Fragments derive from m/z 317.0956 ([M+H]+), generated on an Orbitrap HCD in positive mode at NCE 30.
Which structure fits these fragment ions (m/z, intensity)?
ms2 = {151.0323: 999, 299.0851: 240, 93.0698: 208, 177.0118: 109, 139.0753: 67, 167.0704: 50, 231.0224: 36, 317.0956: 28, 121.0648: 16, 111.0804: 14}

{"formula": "C16H16N2O3S", "smiles": "CC1=CCC(C(=O)O)C(C(=O)Nc2nc3ccccc3s2)C1", "name": "6-[(1,3-benzothiazol-2-ylamino)carbonyl]-4-methyl-3-cyclohexene-1-carboxylic acid"}
